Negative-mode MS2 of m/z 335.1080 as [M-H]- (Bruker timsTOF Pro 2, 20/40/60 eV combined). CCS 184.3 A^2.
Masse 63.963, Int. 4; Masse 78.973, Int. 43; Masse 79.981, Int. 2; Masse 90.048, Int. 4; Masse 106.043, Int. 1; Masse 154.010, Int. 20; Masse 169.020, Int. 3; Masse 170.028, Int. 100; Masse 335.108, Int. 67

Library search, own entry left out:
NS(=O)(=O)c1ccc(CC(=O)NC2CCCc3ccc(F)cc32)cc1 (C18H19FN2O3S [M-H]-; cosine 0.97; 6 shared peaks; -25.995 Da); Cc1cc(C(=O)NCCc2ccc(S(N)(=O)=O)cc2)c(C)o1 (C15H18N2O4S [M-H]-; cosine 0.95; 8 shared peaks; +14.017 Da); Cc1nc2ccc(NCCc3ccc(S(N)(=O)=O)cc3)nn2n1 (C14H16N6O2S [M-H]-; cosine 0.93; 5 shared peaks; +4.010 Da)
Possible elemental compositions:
C8H20Cl2F2N8 (-1.0 ppm), C16H20N2O4S (+2.7 ppm), C14H17FN6OS (-4.7 ppm), C9H14F6N6O (+5.8 ppm), C10H20ClF3N4O3 (-6.9 ppm); 79 CHNOPSFCl formulas within 10 ppm
What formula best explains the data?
C16H20N2O4S
Formula, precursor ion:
C16H19N2O4S-
Which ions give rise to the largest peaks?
170.028 C7H8NO2S-, 154.010 C7H6O2S-, 90.048 C7H6-, 78.973 HNO2S-, 63.963 O2S-
Proposed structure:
Cc1oc(C)c(C(=O)NCCc2ccc(S(N)(=O)=O)cc2)c1C
